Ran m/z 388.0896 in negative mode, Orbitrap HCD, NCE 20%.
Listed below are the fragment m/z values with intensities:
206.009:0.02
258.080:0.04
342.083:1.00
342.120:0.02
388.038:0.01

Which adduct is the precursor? [M+HCOO]-. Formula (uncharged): C13H15F2N5O2S. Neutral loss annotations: CH2O2 (formic acid from the adduct) to 342.083. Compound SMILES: O=S(=O)(c1cccc(C(F)F)c1)N1CCN(c2ncn[nH]2)CC1.
